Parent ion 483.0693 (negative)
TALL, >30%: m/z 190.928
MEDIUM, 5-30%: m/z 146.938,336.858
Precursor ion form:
[M+Cl]-
Theoretical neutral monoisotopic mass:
448.1006
Formulas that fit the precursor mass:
C20H22Cl2N6S (-1.1 ppm), C21H20O11 (-1.5 ppm), C24H21N2O3PS (-2.6 ppm); 177 CHNOPSFCl formulas within 5 ppm
Which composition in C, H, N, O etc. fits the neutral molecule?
C21H20O11
Instrument:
Orbitrap ID-X
Which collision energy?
NCE 20
